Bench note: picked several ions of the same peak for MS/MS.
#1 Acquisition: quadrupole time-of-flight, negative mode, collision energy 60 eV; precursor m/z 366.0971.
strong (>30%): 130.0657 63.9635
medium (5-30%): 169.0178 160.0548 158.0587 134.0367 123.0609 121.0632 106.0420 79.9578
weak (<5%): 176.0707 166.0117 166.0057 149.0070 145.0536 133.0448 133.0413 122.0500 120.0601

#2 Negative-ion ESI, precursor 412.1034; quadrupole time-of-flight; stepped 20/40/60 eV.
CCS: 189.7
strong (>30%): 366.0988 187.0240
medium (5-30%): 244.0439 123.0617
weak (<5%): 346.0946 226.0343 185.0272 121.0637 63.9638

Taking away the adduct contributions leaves 367.1044 from 366.0971 as [M-H]-, 367.1052 from 412.1034 as [M+HCOO]-.
1. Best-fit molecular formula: C18H19F2NO3S
2. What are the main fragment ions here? from the [M+HCOO]- precursor, 366.0988 C18H18F2NO3S-, 187.0240 C8H8FO2S-, 123.0617 C8H8F-, 63.9638 O2S-
3. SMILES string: Cc1ccc(CS(=O)(=O)N2CC(O)CC2c2cccc(F)c2)c(F)c1
4. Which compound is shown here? 1-[(2-fluoro-4-methylphenyl)methanesulfonyl]-5-(3-fluorophenyl)pyrrolidin-3-ol
